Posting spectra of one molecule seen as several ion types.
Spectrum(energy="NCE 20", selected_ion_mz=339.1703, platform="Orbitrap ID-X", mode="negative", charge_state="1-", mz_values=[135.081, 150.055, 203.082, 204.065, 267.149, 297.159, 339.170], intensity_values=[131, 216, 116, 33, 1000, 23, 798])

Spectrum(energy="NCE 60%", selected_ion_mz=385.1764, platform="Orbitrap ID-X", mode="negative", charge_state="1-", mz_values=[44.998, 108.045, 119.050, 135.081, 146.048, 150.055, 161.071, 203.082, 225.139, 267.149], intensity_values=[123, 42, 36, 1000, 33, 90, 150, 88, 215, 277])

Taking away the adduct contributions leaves 340.1776 from 339.1703 as [M-H]-; 340.1782 from 385.1764 as [M+HCOO]-.
1. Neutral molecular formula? C20H24N2O3
2. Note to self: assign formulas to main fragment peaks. from the [M-H]- precursor, 267.149 C17H19N2O-, 204.065 C11H10NO3-, 203.082 C11H11N2O2-, 135.081 C9H11O-
3. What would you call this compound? N-[3-(acetylamino)phenyl]-2-(4-isopropylphenoxy)propanamide
4. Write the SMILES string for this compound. c1ccc(NC(=O)C(C)Oc2ccc(C(C)C)cc2)cc1NC(C)=O
